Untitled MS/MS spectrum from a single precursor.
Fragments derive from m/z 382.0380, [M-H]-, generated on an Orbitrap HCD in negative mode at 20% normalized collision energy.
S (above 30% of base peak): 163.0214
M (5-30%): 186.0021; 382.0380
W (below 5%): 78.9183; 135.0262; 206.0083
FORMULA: C17H15F2NO3S2
SMILES: O=S(=O)(Cc1cc(F)ccc1F)NCC(c1ccco1)c1cccs1
